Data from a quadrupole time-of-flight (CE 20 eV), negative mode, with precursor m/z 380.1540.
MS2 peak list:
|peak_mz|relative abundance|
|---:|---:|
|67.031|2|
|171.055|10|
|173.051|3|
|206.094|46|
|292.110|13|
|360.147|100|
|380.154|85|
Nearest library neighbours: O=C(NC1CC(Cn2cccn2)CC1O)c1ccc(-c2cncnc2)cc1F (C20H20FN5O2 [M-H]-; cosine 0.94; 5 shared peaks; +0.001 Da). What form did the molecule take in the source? [M-H]-. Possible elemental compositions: C14H25ClF5N3O (+1.7 ppm), C11H27Cl2F2N7O (-2.5 ppm), C11H22F2N9O2P (+2.8 ppm), C20H20FN5O2 (+3.1 ppm), C13H25FN5O5P (+9.3 ppm); 78 CHNOPSFCl formulas within 10 ppm. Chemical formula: C20H20FN5O2. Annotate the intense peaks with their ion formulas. 360.147 C20H18N5O2-; 292.110 C17H14N3O2-; 206.094 C10H12N3O2-; 171.055 C10H7N2O-. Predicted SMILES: c1(-c2cncnc2)ccc(C(=O)NC2CC(Cn3ccnc3)CC2O)c(F)c1.
